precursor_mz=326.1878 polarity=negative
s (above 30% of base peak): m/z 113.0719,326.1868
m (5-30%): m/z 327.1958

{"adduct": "[M-H]-", "neutral_mass": "327.1947", "formula": "C19H25N3O2", "groups": "lactam; urea; benzene ring", "name": "N-({3',4'-dihydro-2'H-spiro[cyclopropane-1,1'-naphthalen]-3-yl}methyl)-5-oxo-1,4-diazepane-1-carboxamide", "smiles": "O=C1CCN(C(=O)NCC2CC23CCCc2ccccc23)CCN1", "instrument": "Bruker timsTOF Pro 2", "collision_energy": "20 eV", "ccs": "182.8"}
